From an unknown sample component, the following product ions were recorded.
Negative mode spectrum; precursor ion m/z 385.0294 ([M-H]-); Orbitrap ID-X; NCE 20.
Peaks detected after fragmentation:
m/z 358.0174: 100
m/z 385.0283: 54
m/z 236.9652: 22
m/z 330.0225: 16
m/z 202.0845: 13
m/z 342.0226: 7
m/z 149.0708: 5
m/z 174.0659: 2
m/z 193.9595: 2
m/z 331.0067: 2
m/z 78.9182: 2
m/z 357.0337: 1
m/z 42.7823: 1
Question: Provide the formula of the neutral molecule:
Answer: C17H15BrN4O2
Question: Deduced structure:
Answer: O=C(Cn1c2c(c(=O)n3ncnc13)CCCC2)c1ccc(Br)cc1
